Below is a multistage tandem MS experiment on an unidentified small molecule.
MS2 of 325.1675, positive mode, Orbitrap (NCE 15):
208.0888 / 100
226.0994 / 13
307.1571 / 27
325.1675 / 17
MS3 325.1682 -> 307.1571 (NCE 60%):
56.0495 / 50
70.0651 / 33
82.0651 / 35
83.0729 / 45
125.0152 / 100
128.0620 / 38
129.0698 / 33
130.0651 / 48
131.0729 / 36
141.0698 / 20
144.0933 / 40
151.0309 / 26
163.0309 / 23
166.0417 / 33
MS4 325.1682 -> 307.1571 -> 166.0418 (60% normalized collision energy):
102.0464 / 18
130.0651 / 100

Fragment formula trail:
C17H26ClN2O2+ -(H2O)-> C17H24ClN2O+ -(C8H15NO)-> C9H9ClN+
Q: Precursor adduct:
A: [M+H]+
Q: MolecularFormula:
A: C17H25ClN2O2
Q: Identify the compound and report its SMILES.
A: CC(C)CNC(=O)N1CCC(C(O)c2ccc(Cl)cc2)CC1
